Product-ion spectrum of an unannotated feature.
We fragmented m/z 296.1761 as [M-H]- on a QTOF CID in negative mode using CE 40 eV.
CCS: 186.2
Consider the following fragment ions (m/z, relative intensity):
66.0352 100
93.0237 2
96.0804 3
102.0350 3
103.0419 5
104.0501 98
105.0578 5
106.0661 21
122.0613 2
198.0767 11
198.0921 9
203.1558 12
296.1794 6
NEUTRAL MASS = 297.1841
PRECURSOR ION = C18H22N3O-
FRAGMENTS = 203.1558 C13H19N2-, 198.0921 C13H12NO-, 106.0661 C7H8N-, 105.0578 C7H7N-, 104.0501 C7H6N-, 103.0419 C7H5N-, 66.0352 C4H4N-
FORMULA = C18H23N3O
RDBE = 9
GROUPS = amide, tertiary amine, benzene ring, piperidine
SMILES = CC1CCCCN1Cc1ccc(NC(=O)c2cc[nH]c2)cc1
